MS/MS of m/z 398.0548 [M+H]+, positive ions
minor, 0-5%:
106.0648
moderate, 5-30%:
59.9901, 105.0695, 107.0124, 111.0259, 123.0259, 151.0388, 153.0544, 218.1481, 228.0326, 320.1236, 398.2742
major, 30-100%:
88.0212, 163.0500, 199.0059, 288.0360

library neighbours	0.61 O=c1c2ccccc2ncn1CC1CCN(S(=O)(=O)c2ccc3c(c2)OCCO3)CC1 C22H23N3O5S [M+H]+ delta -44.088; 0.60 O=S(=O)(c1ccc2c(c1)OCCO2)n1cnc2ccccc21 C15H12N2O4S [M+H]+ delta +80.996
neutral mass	397.0476
formula	C17H19NO4S3
fragments	288.0360 C11H14NO4S2+, 199.0059 C8H7O4S+, 123.0259 C7H7S+, 107.0124 C6H3O2+, 88.0212 C3H6NS+
smiles	O=S(=O)(c1ccc2c(c1)OCCO2)N1CCSC(c2cccs2)CC1
instrument	Orbitrap ID-X
collision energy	stepped or merged NCE 20/30/60
